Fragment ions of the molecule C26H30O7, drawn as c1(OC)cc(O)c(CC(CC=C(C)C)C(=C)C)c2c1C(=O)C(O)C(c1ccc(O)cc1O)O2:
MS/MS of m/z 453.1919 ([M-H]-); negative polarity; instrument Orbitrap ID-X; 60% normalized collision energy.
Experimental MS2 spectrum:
peaks = [
    (149.0239,100,"C8H5O3-"),
    (137.0240,71,"C7H5O3-"),
    (121.0291,64,"C7H5O2-"),
    (151.0396,51,"C8H7O3-"),
    (138.0317,50,"C7H6O3-"),
    (139.0396,40,"C7H7O3-"),
    (123.0447,35,"C7H7O2-"),
    (124.0161,29),
    (177.0188,24,"C9H5O4-"),
    (191.0707,18),
    (136.0161,17,"C7H4O3-"),
    (148.0161,16,"C8H4O3-")
]
